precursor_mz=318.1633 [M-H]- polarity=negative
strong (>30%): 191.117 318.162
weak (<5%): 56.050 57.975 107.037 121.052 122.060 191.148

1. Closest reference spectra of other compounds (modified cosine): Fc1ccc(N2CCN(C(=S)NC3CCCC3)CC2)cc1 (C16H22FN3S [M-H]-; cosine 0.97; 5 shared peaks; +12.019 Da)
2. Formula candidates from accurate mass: C18H26NO2P (+1.4 ppm), C15H27FNO3P (-2.1 ppm), C17H22FN3O2 (+3.0 ppm), C17H25N3OS (-3.9 ppm), C11H24F3N3O4 (-4.1 ppm); 13 CHNOPSFCl formulas within 5 ppm
3. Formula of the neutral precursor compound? C17H25N3OS
4. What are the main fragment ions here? 191.117 C11H15N2O-, 122.060 C7H8NO-, 57.975 CNS-
5. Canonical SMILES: COc1cccc(N2CCN(C(=S)NC3CCCC3)CC2)c1
6. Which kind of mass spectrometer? Orbitrap ID-X
7. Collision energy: NCE 20/30/60 merged
